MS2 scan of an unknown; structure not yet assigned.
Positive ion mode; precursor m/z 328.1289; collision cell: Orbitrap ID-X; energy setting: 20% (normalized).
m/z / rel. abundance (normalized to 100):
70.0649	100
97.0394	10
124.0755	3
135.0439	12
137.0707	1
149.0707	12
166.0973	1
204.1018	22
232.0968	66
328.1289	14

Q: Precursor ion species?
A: [M+H]+
Q: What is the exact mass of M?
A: 327.1219
Q: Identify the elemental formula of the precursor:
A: C17H18N3O4+
Q: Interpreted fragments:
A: 232.0968 C13H14NO3+; 204.1018 C12H14NO2+; 149.0707 C8H9N2O+; 135.0439 C8H7O2+; 70.0649 C4H8N+
Q: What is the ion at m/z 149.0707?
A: C8H9N2O+
Q: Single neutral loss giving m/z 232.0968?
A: C4H4N2O
Q: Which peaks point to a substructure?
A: 70.0649 = pyrrolinium (proline/pyrrolidine immonium)
Q: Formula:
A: C17H17N3O4
Q: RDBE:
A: 11
Q: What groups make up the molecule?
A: amide; benzene ring; pyrrolidine
Q: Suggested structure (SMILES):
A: c1ccc2c(c1)OC(C(=O)N1CCC(Oc3cccnn3)C1)CO2
